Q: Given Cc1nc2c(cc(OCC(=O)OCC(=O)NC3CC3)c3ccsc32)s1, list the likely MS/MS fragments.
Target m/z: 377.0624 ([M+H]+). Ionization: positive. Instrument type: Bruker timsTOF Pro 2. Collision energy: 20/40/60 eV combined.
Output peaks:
strong (>30%): 190.033 220.997 [C10H7NOS2+] 234.005 [C11H8NOS2+] 377.064 [C17H17N2O4S2+]
medium (5-30%): 128.072 [C6H10NO2+] 151.976 164.984 203.994 [C10H6NS2+] 206.010 [C10H8NS2+] 219.989 [C10H6NOS2+] 262.000 [C12H8NO2S2+] 280.010 [C12H10NO3S2+]
Ion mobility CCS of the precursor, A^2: 185.4
